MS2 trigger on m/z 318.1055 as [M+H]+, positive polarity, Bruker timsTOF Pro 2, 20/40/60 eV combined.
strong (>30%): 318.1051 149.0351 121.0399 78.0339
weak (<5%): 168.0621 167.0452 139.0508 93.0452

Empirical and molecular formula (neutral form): C16H13F2N3O2
2D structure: NC(=O)c1ccc(C(=O)N2CCCc3c(F)cc(F)cc32)nc1
